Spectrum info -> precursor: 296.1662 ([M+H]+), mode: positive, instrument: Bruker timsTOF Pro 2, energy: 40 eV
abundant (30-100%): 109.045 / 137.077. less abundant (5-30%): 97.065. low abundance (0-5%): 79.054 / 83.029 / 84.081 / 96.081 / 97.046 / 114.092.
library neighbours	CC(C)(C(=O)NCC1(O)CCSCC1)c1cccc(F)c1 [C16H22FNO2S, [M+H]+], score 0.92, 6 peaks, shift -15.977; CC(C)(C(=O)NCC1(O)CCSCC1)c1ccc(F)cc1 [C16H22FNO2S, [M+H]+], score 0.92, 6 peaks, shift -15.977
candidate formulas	C16H22FNO3 (+1.9 ppm), C11H26ClN5S (-2.8 ppm), C19H21NO2 (+5.7 ppm); 17 CHNOPSFCl formulas within 10 ppm
formula	C16H22FNO3
diagnostic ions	109.045 = fluorobenzyl
groups	amide; alcohol; benzene ring; aryl fluoride
smiles	CC(C)(C(=O)NCC1(O)CCOCC1)c1cccc(F)c1
